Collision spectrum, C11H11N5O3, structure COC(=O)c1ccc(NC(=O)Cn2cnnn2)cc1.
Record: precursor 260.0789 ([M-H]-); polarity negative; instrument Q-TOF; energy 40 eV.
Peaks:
peak_mz:135.033; relInt:100
peak_mz:91.043; relInt:97; id:C6H5N-
peak_mz:150.057; relInt:45; id:C8H8NO2-
peak_mz:175.053; relInt:2
Ion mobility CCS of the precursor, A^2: 159.0
